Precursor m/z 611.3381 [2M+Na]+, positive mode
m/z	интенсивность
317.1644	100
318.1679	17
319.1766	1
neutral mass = 294.1744
formula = C16H23FN2O2
instrument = Bruker timsTOF Pro 2
collision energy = 20 eV
ccs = 259.1
